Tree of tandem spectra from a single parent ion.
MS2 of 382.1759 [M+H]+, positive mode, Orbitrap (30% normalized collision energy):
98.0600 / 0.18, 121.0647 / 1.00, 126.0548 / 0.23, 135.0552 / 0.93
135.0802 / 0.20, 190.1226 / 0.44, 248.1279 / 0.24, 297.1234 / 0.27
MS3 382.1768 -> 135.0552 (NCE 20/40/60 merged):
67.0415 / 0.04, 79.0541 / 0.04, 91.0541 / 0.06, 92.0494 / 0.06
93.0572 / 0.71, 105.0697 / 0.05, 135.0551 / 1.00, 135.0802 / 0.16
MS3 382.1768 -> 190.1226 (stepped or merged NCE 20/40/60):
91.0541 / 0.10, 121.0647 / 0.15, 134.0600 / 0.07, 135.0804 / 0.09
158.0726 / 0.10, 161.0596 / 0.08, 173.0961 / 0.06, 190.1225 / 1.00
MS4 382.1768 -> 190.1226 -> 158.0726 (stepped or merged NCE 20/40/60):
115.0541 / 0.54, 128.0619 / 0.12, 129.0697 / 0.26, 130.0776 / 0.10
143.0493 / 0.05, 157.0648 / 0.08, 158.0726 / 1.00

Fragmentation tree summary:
C21H24N3O4+ -(C14H17NO3)-> C7H7N2O+
C21H24N3O4+ -(C9H8N2O3)-> C12H16NO+ -(CH6N)-> C11H10O+
Formula: C21H23N3O4
Smiles: COc1ccc(C2C(C(=O)NCc3ccncc3)OCC(=O)N2C2CC2)cc1
